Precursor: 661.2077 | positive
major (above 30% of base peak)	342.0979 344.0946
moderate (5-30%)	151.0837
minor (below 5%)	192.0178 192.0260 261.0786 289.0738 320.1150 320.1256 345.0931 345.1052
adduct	[2M+Na]+
neutral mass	319.1088
formula	C16H18ClN3O2
fragments	342.0979 C16H18ClN3NaO2+, 289.0738 C15H14ClN2O2+, 151.0837 C6H12N2NaO+
rdbe	9
name	(2S)-1-(3-chloro-5-methyl-1H-indole-2-carbonyl)-N-methylpyrrolidine-2-carboxamide
smiles	CNC(=O)C1CCCN1C(=O)c1[nH]c2ccc(C)cc2c1Cl
instrument	Bruker timsTOF Pro 2
collision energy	20/40/60 eV combined
ccs	245.4
